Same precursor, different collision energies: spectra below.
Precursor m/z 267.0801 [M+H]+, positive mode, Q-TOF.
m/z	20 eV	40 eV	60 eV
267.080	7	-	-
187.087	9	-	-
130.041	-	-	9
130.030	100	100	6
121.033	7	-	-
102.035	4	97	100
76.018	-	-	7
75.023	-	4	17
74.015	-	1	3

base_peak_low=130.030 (C8H4NO+); base_peak_high=102.035 (C7H4N+)
{"fragments": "130.030 C8H4NO+, 102.035 C7H4N+, 75.023 C6H3+", "formula": "C12H14N2O3S", "smiles": "CC(CS(C)(=O)=O)NC(=O)c1ccc(C#N)cc1"}
